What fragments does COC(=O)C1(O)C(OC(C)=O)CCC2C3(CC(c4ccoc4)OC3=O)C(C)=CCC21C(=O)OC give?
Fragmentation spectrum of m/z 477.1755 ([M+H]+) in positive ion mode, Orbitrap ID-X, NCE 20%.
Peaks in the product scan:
DOMINANT [over 30%]: 357.1334 [C20H21O6+]	403.1393 [C21H23O8+]
INTERMEDIATE [5 to 30%]: 183.0654 [C9H11O4+]
MINOR [up to 5%]: 291.0866 [C15H15O6+]	311.1276 [C19H19O4+]	329.1387 [C19H21O5+]	385.1290 [C21H21O7+]
